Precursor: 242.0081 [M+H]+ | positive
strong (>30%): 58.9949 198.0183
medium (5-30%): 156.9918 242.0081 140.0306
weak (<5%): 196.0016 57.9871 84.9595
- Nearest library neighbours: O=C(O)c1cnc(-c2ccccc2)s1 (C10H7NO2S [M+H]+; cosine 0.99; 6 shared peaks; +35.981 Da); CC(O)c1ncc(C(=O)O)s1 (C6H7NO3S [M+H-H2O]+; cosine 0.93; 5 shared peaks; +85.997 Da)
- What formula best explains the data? C10H5F2NO2S
- Exercise: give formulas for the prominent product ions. 198.0183 C9H6F2NS+
- Determine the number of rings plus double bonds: 8
- Structure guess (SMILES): O=C(O)c1cnc(-c2ccc(F)c(F)c2)s1
- Instrument: Orbitrap ID-X
- Collision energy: NCE 45%
